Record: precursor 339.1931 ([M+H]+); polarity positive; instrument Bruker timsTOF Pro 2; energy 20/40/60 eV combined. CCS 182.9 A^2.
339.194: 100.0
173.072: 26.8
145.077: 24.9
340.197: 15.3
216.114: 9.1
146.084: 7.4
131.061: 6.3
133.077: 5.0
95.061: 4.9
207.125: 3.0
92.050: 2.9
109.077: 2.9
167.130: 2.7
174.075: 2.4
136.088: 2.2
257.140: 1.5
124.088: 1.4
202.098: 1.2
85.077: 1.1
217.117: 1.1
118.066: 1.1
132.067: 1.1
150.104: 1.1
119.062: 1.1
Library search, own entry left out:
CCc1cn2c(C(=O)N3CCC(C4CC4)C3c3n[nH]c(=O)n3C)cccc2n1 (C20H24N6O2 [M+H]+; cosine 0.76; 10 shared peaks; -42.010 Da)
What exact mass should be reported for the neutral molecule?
338.1855
Which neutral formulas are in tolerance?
C15H31O6P (0.0 ppm), C18H22N6O (+0.9 ppm), C15H23FN6O2 (-2.5 ppm), C20H28F2S (-6.4 ppm), C14H28ClFN4O2 (-7.9 ppm); 36 CHNOPSFCl formulas within 10 ppm
What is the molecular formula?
C18H22N6O
Precursor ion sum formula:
C18H23N6O+
Note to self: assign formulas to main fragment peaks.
216.114 C12H14N3O+, 173.072 C10H9N2O+, 145.077 C9H9N2+, 133.077 C8H9N2+, 131.061 C8H7N2+, 95.061 C5H7N2+
Enter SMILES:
Cc1nc2ccccc2n1CC(=O)N1CCNCC1c1cnn(C)c1
Proposed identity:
2-(2-methyl-1H-1,3-benzodiazol-1-yl)-1-[2-(1-methyl-1H-pyrazol-4-yl)piperazin-1-yl]ethan-1-one
